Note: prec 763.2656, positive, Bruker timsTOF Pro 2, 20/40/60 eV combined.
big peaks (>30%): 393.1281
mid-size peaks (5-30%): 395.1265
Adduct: [2M+Na]+
Neutral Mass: 370.1385
Formula: C17H26N2O3S2
